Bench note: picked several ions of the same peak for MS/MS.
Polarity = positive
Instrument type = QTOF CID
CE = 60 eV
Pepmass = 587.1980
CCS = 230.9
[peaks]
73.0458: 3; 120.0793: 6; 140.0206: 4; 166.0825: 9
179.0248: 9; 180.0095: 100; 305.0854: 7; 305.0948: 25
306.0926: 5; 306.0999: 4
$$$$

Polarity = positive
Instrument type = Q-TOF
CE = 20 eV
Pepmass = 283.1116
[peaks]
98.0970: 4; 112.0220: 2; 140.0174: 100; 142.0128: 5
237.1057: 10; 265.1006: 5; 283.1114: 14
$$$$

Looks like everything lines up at 282.1044 from 587.1980 as [2M+Na]+, 282.1043 from 283.1116 as [M+H]+ neutral.
Elemental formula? C13H18N2O3S
Peak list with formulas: from the [M+H]+ precursor, 265.1006 C13H17N2O2S+, 237.1057 C12H17N2OS+, 140.0174 C6H6NOS+, 98.0970 C6H12N+
In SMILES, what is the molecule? O=C(CCc1nccs1)NC1(C(=O)O)CCCCC1
Which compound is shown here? 1-[3-(1,3-thiazol-2-yl)propanamido]cyclohexane-1-carboxylic acid
